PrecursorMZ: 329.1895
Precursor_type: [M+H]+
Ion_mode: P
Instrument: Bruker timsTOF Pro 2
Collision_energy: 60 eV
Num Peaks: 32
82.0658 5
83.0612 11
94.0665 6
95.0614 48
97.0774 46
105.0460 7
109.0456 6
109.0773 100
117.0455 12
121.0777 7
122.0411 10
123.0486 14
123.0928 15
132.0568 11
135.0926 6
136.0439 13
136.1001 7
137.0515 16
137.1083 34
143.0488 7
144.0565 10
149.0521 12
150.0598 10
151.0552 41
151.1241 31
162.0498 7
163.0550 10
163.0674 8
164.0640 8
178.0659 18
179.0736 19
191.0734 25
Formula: C17H21FN6. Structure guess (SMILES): Cn1cc(CNc2ccc(F)c(-c3nc[nH]n3)c2)c(C(C)(C)C)n1.
